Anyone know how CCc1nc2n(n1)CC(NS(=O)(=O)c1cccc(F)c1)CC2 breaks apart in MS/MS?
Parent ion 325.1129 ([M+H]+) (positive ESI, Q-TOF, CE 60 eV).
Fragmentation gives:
165.115 5
151.100 6
150.104 16
148.088 10
138.104 49
137.083 8
136.087 7
135.080 5
134.072 4
126.103 6
124.088 84
123.080 4
111.080 100
110.072 4
109.064 7
98.072 3
96.057 19
95.030 19
93.045 3
78.035 5
Collision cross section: 173.2
